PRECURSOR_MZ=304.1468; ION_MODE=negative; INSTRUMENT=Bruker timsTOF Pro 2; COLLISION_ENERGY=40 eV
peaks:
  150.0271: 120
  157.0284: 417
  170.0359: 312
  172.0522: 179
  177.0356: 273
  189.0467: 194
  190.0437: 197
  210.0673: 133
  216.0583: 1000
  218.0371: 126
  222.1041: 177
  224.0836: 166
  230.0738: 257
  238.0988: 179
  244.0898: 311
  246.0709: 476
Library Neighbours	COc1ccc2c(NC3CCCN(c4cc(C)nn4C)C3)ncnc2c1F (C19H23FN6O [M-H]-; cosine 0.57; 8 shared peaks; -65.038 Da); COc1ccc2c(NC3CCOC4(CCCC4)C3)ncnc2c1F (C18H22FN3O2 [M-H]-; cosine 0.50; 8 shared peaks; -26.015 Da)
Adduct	[M-H]-
Neutral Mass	305.1540
Formula	C16H20FN3O2
Fragments	246.0709 C12H9FN3O2-, 244.0898 C13H11FN3O-, 230.0738 C12H9FN3O-, 216.0583 C11H7FN3O-, 170.0359 C9H4N3O-
Groups	methoxy, benzene ring, pyrimidine, aryl fluoride
Name	8-fluoro-7-methoxy-N-(3-propyloxolan-3-yl)quinazolin-4-amine
Smiles	CCCC1(Nc2ncnc3c(F)c(OC)ccc23)CCOC1
